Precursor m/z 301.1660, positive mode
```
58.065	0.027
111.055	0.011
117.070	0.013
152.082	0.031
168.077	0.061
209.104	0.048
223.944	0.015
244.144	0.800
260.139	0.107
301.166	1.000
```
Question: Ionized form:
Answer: [M+H]+
Question: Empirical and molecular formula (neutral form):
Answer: C16H20N4O2
Question: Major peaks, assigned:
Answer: 260.139 C14H18N3O2+, 244.144 C14H18N3O+, 168.077 C7H10N3O2+
Question: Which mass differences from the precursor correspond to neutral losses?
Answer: C2H3N (acetonitrile) to 260.139
Question: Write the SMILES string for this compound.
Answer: Cc1nonc1C(=O)N1CCN(C)C(Cc2ccccc2)C1
Question: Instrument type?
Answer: Orbitrap ID-X
Question: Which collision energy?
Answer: NCE 20
